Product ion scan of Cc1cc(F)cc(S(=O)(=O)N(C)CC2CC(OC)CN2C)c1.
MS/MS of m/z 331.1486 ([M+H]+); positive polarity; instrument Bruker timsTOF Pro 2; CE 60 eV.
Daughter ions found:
[80.0509 / 18; 81.0584 / 19 <C5H7N+>; 82.0664 / 100 <C5H8N+>; 84.0819 / 11 <C5H10N+>; 94.0660 / 20; 96.0817 / 32 <C6H10N+>; 97.0768 / 12 <C5H9N2+>; 100.0765 / 7 <C5H10NO+>; 109.0458 / 40 <C7H6F+>; 114.0921 / 19 <C6H12NO+>; 128.1078 / 18 <C7H14NO+>]
